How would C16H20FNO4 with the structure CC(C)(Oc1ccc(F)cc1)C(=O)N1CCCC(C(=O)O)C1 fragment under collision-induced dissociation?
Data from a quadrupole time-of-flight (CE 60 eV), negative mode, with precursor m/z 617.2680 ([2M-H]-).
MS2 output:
strong (>30%): 178.103 308.131
medium (5-30%): 111.025 196.098 152.109
Ion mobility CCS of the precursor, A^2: 242.4
